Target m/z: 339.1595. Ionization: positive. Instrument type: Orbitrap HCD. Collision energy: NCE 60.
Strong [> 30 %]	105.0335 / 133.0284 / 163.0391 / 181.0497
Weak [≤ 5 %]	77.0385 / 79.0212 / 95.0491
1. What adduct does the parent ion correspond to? [M+H]+
2. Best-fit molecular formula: C21H22O4
3. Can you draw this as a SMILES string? COc1ccc(C(=O)C=Cc2ccc(O)cc2)c(O)c1CC=C(C)C
4. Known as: 4-Hydroxyderricin
5. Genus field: Angelica
